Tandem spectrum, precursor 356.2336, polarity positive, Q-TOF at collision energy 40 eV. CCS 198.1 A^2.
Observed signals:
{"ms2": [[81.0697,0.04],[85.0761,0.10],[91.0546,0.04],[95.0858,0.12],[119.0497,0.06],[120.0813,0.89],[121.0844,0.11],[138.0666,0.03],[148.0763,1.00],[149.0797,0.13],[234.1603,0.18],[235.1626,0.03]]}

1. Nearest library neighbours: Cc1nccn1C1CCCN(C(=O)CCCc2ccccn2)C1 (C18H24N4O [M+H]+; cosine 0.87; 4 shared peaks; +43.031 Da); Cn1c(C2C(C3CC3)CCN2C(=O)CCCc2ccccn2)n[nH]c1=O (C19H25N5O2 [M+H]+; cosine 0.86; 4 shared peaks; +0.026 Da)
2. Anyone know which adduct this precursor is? [M+H]+
3. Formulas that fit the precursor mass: C21H29N3O2 (+1.0 ppm), C16H35FNO4P (-6.9 ppm), C19H28F3N3 (+7.9 ppm); 30 CHNOPSFCl formulas within 10 ppm
4. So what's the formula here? C21H29N3O2
5. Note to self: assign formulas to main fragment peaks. 234.1603 C13H20N3O+; 148.0763 C9H10NO+; 120.0813 C8H10N+; 119.0497 C8H7O+; 95.0858 C7H11+; 91.0546 C7H7+; 85.0761 C4H9N2+; 81.0697 C6H9+
6. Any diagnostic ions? 91.0546 = benzyl/tropylium
7. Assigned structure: CNC(=O)c1ccc(CN2CCN(C(=O)CC3CCC4CC34)CC2)cc1
